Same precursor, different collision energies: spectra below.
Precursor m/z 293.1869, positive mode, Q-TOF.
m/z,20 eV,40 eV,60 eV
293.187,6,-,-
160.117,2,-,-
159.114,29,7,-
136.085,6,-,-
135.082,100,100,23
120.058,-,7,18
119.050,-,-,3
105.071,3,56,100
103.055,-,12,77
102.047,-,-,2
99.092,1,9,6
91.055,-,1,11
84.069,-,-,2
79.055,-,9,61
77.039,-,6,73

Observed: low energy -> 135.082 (C9H11O+) base peak; high energy -> 105.071 (C8H9+) base peak.
State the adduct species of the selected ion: [M+H]+. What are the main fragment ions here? 159.114 C7H15N2O2+, 135.082 C9H11O+, 120.058 C8H8O+, 105.071 C8H9+, 103.055 C8H7+, 91.055 C7H7+, 79.055 C6H7+, 77.039 C6H5+. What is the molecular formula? C16H24N2O3. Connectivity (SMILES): COC(=O)CN1CCN(C(C)c2ccccc2OC)CC1. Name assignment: methyl 2-{4-[1-(2-methoxyphenyl)ethyl]piperazin-1-yl}acetate.
